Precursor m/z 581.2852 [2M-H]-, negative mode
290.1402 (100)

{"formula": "C16H21NO4", "fragments": "290.1402 C16H20NO4-", "rdbe": "7", "instrument": "Bruker timsTOF Pro 2", "collision_energy": "20 eV", "ccs": "241.6"}
